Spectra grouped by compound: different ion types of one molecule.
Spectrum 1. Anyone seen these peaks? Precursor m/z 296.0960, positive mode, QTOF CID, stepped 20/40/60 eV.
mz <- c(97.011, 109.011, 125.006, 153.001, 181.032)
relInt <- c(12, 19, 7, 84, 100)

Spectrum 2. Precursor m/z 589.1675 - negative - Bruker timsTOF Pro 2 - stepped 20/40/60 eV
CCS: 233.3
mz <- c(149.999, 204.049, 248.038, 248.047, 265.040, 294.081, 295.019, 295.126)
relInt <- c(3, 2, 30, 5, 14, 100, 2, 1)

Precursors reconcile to 295.0887 from 296.0960 as [M+H]+; 295.0874 from 589.1675 as [2M-H]-.
Q: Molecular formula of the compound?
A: C14H17NO4S
Q: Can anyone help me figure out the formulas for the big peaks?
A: from the [M+H]+ precursor, 181.032 C9H9O2S+, 153.001 C7H5O2S+, 125.006 C6H5OS+, 109.011 C6H5S+, 97.011 C5H5S+
Q: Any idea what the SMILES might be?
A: CCS(=O)c1ccccc1C(=O)NC1CC(C(=O)O)C1
